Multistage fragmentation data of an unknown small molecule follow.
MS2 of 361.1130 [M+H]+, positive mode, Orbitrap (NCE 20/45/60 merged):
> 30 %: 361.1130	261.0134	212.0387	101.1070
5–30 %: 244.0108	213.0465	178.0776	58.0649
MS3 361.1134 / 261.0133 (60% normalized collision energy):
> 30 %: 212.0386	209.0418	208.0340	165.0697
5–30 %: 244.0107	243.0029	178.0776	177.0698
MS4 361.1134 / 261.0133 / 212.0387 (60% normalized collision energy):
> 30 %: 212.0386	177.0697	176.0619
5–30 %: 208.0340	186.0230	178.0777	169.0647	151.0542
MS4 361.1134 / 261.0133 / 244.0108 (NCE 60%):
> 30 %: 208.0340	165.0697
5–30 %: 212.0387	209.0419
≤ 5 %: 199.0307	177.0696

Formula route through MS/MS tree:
C19H22ClN2OS+, minus C5H12N2 gives C14H10ClOS+, minus HOS gives C14H9Cl+
C19H22ClN2OS+, minus C5H12N2 gives C14H10ClOS+, minus HO gives C14H9ClS+
Formula	C19H21ClN2OS
Smiles	CN1CCN(C2Cc3ccccc3[S+]([O-])c3ccc(Cl)cc32)CC1
